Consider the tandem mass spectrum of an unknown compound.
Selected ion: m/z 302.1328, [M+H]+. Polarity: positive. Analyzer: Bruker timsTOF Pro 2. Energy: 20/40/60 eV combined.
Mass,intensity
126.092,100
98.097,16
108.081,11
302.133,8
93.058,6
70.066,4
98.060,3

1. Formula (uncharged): C16H19N3OS
2. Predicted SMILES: CN1CCC(C(=O)Nc2ncc(-c3ccccc3)s2)CC1
